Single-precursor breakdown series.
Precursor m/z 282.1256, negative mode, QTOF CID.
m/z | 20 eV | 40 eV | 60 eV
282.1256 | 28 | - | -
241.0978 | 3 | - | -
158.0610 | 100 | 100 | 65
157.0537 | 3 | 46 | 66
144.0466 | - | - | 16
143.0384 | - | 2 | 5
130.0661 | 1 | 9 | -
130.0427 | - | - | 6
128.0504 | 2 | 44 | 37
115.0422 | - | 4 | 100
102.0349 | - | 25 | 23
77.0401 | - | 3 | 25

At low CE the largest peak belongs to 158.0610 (C10H8NO-); by high CE, 115.0422 (C8H5N-) is largest.
{"adduct": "[M-H]-", "fragments": "158.0610 C10H8NO-, 157.0537 C10H7NO-, 144.0466 C9H6NO-, 128.0504 C9H6N-, 115.0422 C8H5N-", "formula": "C16H17N3O2", "smiles": "CCC(CC#N)NC(=O)c1cc(=O)c2ccccc2n1C"}
